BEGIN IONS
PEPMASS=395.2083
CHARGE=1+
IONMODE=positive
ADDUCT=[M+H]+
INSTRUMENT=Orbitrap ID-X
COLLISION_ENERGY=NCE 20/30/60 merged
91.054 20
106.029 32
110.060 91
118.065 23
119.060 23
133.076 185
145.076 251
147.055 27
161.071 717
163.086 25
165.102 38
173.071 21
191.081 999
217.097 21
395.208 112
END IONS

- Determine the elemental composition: C22H26N4O3
- Can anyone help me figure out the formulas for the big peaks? 191.081 C10H11N2O2+; 161.071 C9H9N2O+; 145.076 C9H9N2+
- Give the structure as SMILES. Cc1ccc(N2CCCC(NC(=O)c3cccnc3N3CCOCC3)C2=O)cc1
